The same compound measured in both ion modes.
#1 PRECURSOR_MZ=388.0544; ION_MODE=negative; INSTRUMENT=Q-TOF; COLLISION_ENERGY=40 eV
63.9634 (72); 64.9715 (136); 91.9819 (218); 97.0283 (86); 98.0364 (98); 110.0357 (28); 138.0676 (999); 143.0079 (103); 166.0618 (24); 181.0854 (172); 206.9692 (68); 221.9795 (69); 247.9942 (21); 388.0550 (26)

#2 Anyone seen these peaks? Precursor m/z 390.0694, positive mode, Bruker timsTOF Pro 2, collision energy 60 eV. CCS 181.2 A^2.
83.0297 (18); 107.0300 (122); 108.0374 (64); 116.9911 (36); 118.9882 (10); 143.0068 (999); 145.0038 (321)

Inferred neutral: 389.0617 from 388.0544 as [M-H]-, 389.0621 from 390.0694 as [M+H]+
Question: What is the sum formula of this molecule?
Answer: C15H17ClFN3O4S
Question: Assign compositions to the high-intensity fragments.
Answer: from the [M-H]- precursor, 221.9795 C7H6ClFNO2S-; 138.0676 C6H8N3O-; 91.9819 CH2NO2S-; 64.9715 HO2S-; 63.9634 O2S-
Question: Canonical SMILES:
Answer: Cc1noc(C2CCC(CNS(=O)(=O)Cc3ccc(F)c(Cl)c3)O2)n1
